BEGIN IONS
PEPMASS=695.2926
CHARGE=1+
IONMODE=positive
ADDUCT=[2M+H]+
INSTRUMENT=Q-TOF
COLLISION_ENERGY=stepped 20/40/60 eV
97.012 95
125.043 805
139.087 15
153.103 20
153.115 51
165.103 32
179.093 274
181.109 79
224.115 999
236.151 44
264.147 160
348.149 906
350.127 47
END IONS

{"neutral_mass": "347.1416", "formula": "C16H21N5O2S", "rdbe": "9", "groups": "lactam, urea, piperazine, thiophene, pyrazole", "smiles": "CCC(NC(=O)N1CCN(c2cnn(C)c2)C(=O)C1)c1cccs1"}
